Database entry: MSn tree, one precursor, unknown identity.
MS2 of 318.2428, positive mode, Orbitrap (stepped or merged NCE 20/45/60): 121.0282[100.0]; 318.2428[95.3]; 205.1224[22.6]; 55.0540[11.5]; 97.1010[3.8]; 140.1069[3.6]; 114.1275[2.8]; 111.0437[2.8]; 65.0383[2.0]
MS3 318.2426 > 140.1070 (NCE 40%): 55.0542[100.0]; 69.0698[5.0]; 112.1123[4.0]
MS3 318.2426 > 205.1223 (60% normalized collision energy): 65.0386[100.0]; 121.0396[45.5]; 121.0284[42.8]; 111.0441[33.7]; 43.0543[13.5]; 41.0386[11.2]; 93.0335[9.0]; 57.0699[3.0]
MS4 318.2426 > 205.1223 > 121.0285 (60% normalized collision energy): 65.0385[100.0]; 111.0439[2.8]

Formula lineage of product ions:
C20H32NO2+ -(C12H18O)-> C8H14NO+
C20H32NO2+ -(C7H15N)-> C13H17O2+ -(C6H12)-> C7H5O2+
adduct: [M+H]+
formula: C20H31NO2
smiles: CCCCCCOc1ccc(C(=O)N2CC(C)CC(C)C2)cc1
